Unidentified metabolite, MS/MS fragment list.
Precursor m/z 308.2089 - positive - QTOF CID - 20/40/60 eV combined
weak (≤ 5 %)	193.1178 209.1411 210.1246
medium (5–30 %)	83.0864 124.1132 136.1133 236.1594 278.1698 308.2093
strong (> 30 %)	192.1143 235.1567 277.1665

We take [M+H]+, so the intact neutral weighs 308.2089 - 1.0073 = 307.2016 Da.
10 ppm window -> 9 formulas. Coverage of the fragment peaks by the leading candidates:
C15H25N5O2 +2.6 ppm, 92%
C15H33NOS2 +4.1 ppm, 71%
C14H29NO6 +7.0 ppm, 71%
Fragment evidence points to C15H25N5O2; deviation +2.6 ppm, 6 rings plus double bonds.
Which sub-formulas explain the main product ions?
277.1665 C14H21N4O2+, loss of methylamine (CH5N)
235.1567 C12H19N4O+, loss of C3H7NO
209.1411 C10H17N4O+, loss of C5H9NO
192.1143 C10H14N3O+, loss of C5H12N2O
83.0864 C6H11+, loss of C9H15N5O2
Structural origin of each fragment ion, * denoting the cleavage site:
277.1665 *C(=O)CC(C)NC(=O)c1nnn(CC2CCCC2)c1C
235.1567 *C(C)NC(=O)c1nnn(CC2CCCC2)c1C
209.1411 *NC(=O)c1nnn(CC2CCCC2)c1C
192.1143 *C(=O)c1nnn(CC2CCCC2)c1C
Structure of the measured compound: 3-{[1-(cyclopentylmethyl)-5-methyl-1H-1,2,3-triazol-4-yl]formamido}-N-methylbutanamide, C15H25N5O2, CNC(=O)CC(C)NC(=O)c1nnn(CC2CCCC2)c1C.
